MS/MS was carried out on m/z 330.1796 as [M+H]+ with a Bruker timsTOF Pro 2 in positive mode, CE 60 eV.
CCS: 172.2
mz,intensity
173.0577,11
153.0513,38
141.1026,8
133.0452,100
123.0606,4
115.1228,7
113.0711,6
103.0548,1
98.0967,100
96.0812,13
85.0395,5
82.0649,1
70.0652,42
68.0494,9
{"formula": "C16H22F3N3O", "smiles": "CCN1CCC(NC(=O)NCc2ccccc2CC(F)(F)F)C1"}
